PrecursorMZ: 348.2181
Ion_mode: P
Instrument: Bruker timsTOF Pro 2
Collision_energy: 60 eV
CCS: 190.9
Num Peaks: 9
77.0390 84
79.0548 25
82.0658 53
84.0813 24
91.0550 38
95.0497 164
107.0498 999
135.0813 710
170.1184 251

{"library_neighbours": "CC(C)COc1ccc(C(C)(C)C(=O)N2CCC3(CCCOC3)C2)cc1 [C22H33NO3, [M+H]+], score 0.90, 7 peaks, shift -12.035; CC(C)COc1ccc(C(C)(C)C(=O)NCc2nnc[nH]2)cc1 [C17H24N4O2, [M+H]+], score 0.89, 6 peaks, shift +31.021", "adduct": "[M+H]+", "formula": "C20H29NO4", "rdbe": "7", "smiles": "CC(C)COc1ccc(C(C)(C)C(=O)N2CCC(C(=O)O)CC2)cc1", "name": "1-{2-methyl-2-[4-(2-methylpropoxy)phenyl]propanoyl}piperidine-4-carboxylic acid"}
